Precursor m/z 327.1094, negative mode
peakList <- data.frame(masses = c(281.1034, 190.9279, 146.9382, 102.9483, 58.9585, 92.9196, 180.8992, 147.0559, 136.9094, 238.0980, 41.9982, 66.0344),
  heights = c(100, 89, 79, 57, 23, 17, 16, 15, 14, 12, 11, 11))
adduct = [M+HCOO]-
neutral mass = 282.1117
formula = C15H14N4O2
fragments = 281.1034 C15H13N4O2-; 238.0980 C14H12N3O-; 147.0559 C8H7N2O-; 66.0344 C4H4N-; 41.9982 CNO-
rdbe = 11
smiles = CC(=C1C(=O)Nc2ccc(NC(N)=O)cc21)c1ccc[nH]1
instrument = Orbitrap ID-X
collision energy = NCE 15/20/60 merged
